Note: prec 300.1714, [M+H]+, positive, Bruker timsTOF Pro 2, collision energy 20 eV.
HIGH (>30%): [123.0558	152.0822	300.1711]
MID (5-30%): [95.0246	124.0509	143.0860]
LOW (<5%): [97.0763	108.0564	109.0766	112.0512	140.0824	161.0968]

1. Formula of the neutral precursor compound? C17H21N3O2
2. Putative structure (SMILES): CCn1nccc1C(=O)NCC1CCOC1c1ccccc1
